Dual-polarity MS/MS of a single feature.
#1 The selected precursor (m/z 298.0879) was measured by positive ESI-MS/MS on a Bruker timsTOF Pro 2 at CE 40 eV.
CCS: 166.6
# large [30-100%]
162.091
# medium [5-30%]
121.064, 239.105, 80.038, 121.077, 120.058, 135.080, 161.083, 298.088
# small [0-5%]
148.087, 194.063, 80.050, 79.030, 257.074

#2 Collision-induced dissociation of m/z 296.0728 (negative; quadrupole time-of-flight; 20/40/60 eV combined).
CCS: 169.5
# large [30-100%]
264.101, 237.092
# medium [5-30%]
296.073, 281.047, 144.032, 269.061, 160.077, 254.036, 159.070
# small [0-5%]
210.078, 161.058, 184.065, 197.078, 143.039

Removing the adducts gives 297.0806 from 298.0879 as [M+H]+, 297.0801 from 296.0728 as [M-H]-.
Which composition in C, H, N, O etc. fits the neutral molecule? C13H11N7S
Key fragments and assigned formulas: from the [M+H]+ precursor, 194.063 C8H10N4S+, 162.091 C8H10N4+, 161.083 C8H9N4+, 80.038 C4H4N2+, 79.030 C4H3N2+
Top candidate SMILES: Cc1nc2nc(Sc3nccnc3C#N)nn2c(C)c1C
